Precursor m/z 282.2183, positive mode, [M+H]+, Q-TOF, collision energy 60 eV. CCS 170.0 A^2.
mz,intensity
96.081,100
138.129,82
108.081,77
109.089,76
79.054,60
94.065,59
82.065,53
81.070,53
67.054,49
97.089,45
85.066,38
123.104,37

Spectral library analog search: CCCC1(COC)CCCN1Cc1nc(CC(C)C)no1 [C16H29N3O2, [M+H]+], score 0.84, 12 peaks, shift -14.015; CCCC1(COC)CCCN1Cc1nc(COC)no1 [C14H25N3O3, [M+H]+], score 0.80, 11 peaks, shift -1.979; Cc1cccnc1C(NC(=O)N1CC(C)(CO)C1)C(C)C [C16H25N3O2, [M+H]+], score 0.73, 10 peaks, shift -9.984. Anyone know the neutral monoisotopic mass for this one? 281.2103. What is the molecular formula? C15H27N3O2. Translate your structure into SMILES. CCCc1noc(CN2CCCC2(CCC)COC)n1.
